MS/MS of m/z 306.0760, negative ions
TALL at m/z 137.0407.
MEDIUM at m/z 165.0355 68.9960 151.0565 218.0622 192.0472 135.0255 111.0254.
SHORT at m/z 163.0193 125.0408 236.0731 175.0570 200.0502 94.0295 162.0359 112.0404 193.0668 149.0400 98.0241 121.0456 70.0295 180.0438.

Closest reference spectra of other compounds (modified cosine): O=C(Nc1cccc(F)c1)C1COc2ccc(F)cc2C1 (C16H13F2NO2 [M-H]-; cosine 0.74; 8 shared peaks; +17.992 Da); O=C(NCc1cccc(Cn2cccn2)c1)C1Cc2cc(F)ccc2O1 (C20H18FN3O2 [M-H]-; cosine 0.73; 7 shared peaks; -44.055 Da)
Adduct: [M-H]-
Molecular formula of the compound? C13H13F4NO3
Enter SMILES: CC(O)(CNC(=O)C1Cc2cc(F)ccc2O1)C(F)(F)F
Common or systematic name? 5-fluoro-N-(3,3,3-trifluoro-2-hydroxy-2-methylpropyl)-2,3-dihydro-1-benzofuran-2-carboxamide
Instrument: Bruker timsTOF Pro 2
Collision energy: 40 eV
Collision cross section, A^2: 163.1
